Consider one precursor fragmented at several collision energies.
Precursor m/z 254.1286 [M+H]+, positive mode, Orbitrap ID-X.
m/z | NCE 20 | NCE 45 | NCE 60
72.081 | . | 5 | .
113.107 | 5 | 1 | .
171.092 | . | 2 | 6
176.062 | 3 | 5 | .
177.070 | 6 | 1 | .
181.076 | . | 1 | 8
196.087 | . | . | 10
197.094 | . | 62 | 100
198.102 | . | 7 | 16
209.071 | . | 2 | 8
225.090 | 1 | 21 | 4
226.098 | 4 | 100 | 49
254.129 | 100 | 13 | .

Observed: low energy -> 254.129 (C15H16N3O+) base peak; high energy -> 197.094 (C12H11N3+) base peak.
Question: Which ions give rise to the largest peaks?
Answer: 226.098 C13H12N3O+, 225.090 C13H11N3O+, 198.102 C12H12N3+, 197.094 C12H11N3+
Question: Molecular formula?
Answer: C15H15N3O
Question: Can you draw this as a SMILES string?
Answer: CCOc1ccc2nc3cc(N)ccc3c(N)c2c1
Question: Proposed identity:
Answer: Ethacridine
